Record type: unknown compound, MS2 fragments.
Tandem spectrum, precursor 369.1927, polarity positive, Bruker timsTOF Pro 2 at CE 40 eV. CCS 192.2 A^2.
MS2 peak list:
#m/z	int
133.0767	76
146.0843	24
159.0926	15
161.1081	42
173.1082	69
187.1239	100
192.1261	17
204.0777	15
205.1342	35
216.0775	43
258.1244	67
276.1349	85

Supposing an [M+H]+ ion, M works out to 369.1927 - 1.0073 = 368.1854 Da.
Formula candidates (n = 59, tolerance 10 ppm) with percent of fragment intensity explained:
C20H24N4O3 +1.6 ppm, 100%
C15H25ClN8O +3.9 ppm, 100%
C14H25N8O2P +4.4 ppm, 100%
C13H21FN10O2 +5.8 ppm, 100%
Rather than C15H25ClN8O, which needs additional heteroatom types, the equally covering C20H24N4O3 is selected (+1.6 ppm, RDBE 11).
Main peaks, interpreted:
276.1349 C14H18N3O3+, loss of C6H7N
258.1244 C14H16N3O2+, loss of C6H9NO
187.1239 C12H15N2+, loss of C8H10N2O3
173.1082 C11H13N2+, loss of C9H12N2O3
133.0767 C8H9N2+, loss of C12H16N2O3
Solution: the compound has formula C20H24N4O3 and SMILES O=C(CNc1ccccc1N1CCC(O)CC1)NC(=O)Nc1ccccc1.
